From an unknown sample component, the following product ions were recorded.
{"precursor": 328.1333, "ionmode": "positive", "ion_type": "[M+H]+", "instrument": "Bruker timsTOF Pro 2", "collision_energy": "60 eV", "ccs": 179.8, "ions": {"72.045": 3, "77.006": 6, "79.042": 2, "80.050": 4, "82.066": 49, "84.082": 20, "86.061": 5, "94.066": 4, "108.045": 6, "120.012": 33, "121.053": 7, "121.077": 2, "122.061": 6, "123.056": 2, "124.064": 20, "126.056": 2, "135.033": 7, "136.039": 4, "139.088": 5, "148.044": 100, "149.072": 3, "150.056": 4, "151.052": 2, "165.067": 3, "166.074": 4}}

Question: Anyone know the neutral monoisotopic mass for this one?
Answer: 327.1253
Question: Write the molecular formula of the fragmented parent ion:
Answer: C14H22N3O4S+
Question: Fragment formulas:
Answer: 148.044 C5H10NO2S+; 124.064 C6H8N2O+; 120.012 C3H6NO2S+; 84.082 C5H10N+; 82.066 C5H8N+
Question: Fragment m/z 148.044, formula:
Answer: C5H10NO2S+
Question: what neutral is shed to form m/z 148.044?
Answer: C9H12N2O2
Question: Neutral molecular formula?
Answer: C14H21N3O4S
Question: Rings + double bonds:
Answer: 6
Question: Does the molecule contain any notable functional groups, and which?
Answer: amide; methoxy; tertiary amine; pyridine
Question: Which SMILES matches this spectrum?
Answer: COc1ccc(N(C)C(=O)CC2CS(=O)(=O)CCN2C)cn1
Question: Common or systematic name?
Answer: N-(6-methoxypyridin-3-yl)-N-methyl-2-(4-methyl-1,1-dioxo-1lambda6-thiomorpholin-3-yl)acetamide
